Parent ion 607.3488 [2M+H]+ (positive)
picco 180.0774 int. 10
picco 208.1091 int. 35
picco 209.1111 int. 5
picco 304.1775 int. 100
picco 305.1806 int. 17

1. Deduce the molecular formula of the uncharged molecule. C15H21N5O2
2. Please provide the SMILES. CCOC(=O)c1cnc(NCCn2ccnc2CC)nc1C
3. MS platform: Bruker timsTOF Pro 2
4. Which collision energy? stepped 20/40/60 eV
5. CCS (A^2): 231.7
